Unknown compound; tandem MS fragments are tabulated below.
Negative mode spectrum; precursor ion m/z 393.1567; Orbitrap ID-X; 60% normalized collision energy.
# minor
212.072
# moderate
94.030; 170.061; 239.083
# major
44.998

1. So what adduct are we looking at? [M+HCOO]-
2. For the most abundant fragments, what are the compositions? 239.083 C14H11N2O2-; 212.072 C13H10NO2-; 170.061 C11H8NO-; 94.030 C5H4NO-
3. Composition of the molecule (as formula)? C20H20N4O2
4. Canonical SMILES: O=C(NC1CC(Cn2cccn2)C1)c1ccc(Oc2cccnc2)cc1
